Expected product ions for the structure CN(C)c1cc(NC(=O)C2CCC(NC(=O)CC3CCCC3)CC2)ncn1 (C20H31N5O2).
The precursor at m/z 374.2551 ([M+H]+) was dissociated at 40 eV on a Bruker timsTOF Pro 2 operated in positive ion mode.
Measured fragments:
# s (above 30% of base peak)
126.0917	139.0983
# m (5-30%)
246.1714	247.1609
# w (below 5%)
81.0704	83.0860	95.0609	165.0776	229.1452
CCS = 195.1
